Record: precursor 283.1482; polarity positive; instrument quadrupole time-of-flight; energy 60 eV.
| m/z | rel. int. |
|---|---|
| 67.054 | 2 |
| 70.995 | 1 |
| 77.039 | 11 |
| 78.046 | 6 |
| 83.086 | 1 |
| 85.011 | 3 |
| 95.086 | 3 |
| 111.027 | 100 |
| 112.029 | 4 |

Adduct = [M+H]+
Neutral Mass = 282.1402
Formula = C14H22N2O2S
Smiles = Cc1ccsc1CNC(=O)NC(C)C1CCOCC1
Name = 3-[(3-methylthiophen-2-yl)methyl]-1-[1-(oxan-4-yl)ethyl]urea
